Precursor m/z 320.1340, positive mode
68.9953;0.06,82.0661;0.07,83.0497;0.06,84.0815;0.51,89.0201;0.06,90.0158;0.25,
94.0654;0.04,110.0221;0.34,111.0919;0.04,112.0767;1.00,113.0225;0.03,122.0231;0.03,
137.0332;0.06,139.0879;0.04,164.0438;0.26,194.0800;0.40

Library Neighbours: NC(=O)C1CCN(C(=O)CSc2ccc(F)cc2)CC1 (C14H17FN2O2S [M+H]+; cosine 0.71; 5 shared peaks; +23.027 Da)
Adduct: [M+H]+
Formula: C12H16F3N5O2
Smiles: CN1CCC(C)(C(=O)NCC(n2cncn2)C(F)(F)F)C1=O
Instrument: Bruker timsTOF Pro 2
Collision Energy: 60 eV
Ccs: 162.7
